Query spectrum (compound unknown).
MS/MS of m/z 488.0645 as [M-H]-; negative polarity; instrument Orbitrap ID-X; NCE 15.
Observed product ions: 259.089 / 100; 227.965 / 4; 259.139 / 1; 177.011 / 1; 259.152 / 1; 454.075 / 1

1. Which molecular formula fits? C22H24BrN3O3S
2. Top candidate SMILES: COc1ccc(C(=O)NC(=S)Nc2ccccc2C(=O)NC2CCCCC2)cc1Br
